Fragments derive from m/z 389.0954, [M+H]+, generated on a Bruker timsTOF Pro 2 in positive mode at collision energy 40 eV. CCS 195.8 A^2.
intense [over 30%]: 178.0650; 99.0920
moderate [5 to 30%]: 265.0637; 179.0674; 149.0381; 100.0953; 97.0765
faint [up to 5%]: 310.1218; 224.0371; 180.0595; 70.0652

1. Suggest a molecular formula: C14H20N4O5S2
2. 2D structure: CCS(=O)(=O)c1ccc2oc(CN3CCN(S(N)(=O)=O)CC3)nc2c1
